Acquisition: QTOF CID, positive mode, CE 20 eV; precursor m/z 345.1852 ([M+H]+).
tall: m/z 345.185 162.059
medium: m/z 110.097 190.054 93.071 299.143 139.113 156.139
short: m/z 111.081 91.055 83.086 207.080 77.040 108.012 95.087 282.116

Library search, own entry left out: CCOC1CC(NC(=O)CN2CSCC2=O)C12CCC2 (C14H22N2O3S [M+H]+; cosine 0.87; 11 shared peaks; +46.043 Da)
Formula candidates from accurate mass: C16H28N2O4S (+2.7 ppm), C12H27F2N4O3P (-2.8 ppm), C12H30FN4O2PS (-9.3 ppm), C13H30ClFN4OS (-9.8 ppm); 52 CHNOPSFCl formulas within 10 ppm
What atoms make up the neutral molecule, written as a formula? C16H28N2O4S
Assign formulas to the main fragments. 190.054 C7H12NO3S+, 162.059 C6H12NO2S+, 110.097 C7H12N+
SMILES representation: CCOC1CC(NC(=O)C2CCN(S(C)(=O)=O)CC2)C12CCC2
